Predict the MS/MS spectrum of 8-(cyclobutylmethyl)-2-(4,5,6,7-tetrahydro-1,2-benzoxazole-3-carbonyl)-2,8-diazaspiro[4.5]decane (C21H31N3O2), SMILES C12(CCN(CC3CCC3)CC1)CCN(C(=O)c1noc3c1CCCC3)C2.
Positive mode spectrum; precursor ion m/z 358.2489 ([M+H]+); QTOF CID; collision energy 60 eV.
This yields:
[82.066, 9]; [95.086, 15]; [96.082, 26]; [98.097, 11]; [124.113, 13]; [166.160, 37]; [167.119, 100]; [207.150, 17]
